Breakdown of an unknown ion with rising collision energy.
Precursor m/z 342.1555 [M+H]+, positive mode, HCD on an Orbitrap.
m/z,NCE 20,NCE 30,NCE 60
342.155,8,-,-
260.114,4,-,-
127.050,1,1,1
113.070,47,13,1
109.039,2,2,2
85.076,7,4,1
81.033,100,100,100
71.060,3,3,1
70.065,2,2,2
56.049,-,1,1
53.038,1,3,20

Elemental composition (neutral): C17H19N5O3. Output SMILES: N1(Cc2ccco2)CCN(C(=O)c2cc(-c3ccn(C)n3)on2)CC1.
